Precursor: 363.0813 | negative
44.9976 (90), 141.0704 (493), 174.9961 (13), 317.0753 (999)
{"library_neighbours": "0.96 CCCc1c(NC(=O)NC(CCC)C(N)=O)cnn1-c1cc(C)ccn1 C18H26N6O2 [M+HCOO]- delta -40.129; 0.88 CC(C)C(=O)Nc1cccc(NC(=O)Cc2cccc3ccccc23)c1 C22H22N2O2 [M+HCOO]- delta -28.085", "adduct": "[M+HCOO]-", "formula": "C19H14N2OS", "fragments": "317.0753 C19H13N2OS-", "smiles": "O=C(Cc1cccc2ccccc12)Nc1ccc2scnc2c1", "instrument": "Orbitrap ID-X", "collision_energy": "NCE 20"}
